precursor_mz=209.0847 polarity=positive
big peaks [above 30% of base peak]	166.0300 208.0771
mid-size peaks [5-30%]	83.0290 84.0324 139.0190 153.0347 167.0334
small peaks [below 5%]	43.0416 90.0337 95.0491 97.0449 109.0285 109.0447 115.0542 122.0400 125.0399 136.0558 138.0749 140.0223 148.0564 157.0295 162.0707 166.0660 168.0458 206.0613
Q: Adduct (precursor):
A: [M]+
Q: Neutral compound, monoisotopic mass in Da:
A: 209.0852
Q: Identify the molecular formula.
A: C11H12FNO2
Q: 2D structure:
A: O=C(O)c1ccc(F)c(N2CCCC2)c1
Q: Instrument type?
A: Orbitrap ID-X
Q: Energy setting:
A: NCE 60
